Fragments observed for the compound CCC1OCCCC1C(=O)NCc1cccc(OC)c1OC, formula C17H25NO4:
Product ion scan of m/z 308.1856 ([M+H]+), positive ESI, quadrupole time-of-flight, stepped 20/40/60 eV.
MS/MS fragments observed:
91.054:18[C7H7+] 113.097:4[C7H13O+] 121.065:2[C8H9O+] 123.081:2[C8H11O+] 135.045:33[C8H7O2+] 136.053:100[C8H8O2+] 141.092:5[C8H13O2+] 151.076:87[C9H11O2+] 168.103:4[C9H14NO2+] 308.186:18[C17H26NO4+]
CCS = 172.3
